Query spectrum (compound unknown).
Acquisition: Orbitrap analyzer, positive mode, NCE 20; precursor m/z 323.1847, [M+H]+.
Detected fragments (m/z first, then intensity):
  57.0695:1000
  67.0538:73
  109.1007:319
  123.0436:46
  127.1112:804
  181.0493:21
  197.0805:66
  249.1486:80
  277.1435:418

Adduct [M+H]+ -> M = 323.1847 - 1.0073 = 322.1774 Da
Candidates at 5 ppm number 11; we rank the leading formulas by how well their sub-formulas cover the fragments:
C18H26O5 -1.9 ppm, 100%
C13H27ClN4O3 +0.8 ppm, 98%
C16H28F2O2S -1.2 ppm, 98%
Final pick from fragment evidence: C18H26O5, at -1.9 ppm, RDBE 6.
Reading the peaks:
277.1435 C16H21O4+, loss of ethanol (C2H6O)
249.1486 C15H21O3+, loss of C3H6O2
197.0805 C10H13O4+, loss of C8H14O
127.1112 C8H15O+, loss of C10H12O4
109.1007 C8H13+, loss of C10H14O5
67.0538 C5H7+, loss of C13H20O5
57.0695 C4H9+, loss of C14H18O5; butyl cation
Structure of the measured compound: Cytosporone b, C18H26O5, CCCCCCCC(=O)c1c(O)cc(O)cc1CC(=O)OCC.
What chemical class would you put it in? Carbonyl compounds
Taxonomic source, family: Diaporthaceae
